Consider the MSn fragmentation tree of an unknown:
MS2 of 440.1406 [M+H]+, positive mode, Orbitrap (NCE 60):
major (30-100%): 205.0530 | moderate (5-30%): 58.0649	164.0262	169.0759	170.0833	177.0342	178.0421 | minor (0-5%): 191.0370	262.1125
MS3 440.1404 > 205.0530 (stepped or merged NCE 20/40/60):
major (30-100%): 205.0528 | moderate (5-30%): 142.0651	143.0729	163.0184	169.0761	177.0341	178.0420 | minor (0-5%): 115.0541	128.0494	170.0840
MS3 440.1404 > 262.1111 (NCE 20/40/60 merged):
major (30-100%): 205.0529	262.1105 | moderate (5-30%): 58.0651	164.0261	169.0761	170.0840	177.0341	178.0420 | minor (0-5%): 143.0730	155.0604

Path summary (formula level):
C23H24Cl2N5+ -(C12H14ClN3)-> C11H10ClN2+
C23H24Cl2N5+ -(C9H7ClN2)-> C14H17ClN3+
{"formula": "C23H23Cl2N5", "smiles": "CN(CCNc1ccnc2cc(Cl)ccc12)CCNc1ccnc2cc(Cl)ccc12"}
